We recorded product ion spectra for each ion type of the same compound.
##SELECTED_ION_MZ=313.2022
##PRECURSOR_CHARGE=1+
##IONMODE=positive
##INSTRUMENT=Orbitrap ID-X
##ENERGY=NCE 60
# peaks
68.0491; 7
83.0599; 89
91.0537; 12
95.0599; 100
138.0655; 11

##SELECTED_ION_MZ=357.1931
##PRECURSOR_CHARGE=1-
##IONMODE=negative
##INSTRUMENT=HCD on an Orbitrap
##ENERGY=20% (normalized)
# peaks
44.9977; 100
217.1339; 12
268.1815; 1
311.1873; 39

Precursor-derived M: 312.1949 from 313.2022 as [M+H]+; 312.1949 from 357.1931 as [M+HCOO]-.
Question: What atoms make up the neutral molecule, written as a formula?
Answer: C18H24N4O
Question: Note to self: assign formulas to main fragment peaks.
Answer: from the [M+HCOO]- precursor, 311.1873 C18H23N4O-, 217.1339 C13H17N2O-
Question: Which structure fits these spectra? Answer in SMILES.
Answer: Cc1[nH]ncc1CNC(=O)NC1CCC(c2ccccc2)CC1
